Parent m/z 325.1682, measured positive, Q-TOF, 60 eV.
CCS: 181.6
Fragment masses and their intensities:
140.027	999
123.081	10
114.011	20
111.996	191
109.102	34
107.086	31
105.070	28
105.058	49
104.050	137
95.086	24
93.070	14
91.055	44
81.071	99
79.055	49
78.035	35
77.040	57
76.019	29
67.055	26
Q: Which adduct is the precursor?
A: [M+H]+
Q: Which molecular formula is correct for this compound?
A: C17H25ClN2O2
Q: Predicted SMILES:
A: CC(NC(=O)CC1CCOC(C(C)C)C1)c1ccc(Cl)cn1
